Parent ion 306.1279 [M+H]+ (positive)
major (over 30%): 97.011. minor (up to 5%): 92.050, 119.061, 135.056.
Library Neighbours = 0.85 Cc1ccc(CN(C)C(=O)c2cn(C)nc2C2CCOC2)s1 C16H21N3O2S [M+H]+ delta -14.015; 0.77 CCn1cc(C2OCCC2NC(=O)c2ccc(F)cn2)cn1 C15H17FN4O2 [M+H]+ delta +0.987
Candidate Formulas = C15H19N3O2S (+2.7 ppm), C9H21F2N3O4S (-4.8 ppm), C12H17F2N3O4 (+6.3 ppm); 40 CHNOPSFCl formulas within 10 ppm
Formula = C15H19N3O2S
Fragments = 119.061 C7H7N2+, 97.011 C5H5S+, 92.050 C6H6N+
Rdbe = 8
Smiles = CCN(Cc1cccs1)C(=O)c1c[nH]nc1C1CCOC1
Instrument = Bruker timsTOF Pro 2
Collision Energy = 60 eV
